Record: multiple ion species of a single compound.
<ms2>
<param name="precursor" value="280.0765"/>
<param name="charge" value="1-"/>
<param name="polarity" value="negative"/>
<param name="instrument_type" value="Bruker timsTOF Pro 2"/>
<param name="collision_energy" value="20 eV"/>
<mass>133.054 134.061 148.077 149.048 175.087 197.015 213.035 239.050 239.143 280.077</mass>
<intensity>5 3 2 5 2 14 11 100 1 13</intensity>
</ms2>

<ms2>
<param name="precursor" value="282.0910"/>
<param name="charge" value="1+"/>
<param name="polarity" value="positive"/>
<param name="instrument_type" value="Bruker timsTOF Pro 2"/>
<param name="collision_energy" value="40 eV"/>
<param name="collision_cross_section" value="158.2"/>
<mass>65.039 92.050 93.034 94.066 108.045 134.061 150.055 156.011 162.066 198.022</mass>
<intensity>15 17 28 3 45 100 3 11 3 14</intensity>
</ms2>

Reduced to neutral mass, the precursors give 281.0838 from 280.0765 as [M-H]-; 281.0837 from 282.0910 as [M+H]+.
Formula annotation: C12H15N3O3S. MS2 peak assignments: from the [M+H]+ precursor, 198.022 C8H8NO3S+; 156.011 C6H6NO2S+; 134.061 C8H8NO+; 94.066 C6H8N+; 92.050 C6H6N+. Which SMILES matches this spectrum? CC(=O)Nc1ccc(S(=O)(=O)NC(C)CC#N)cc1.
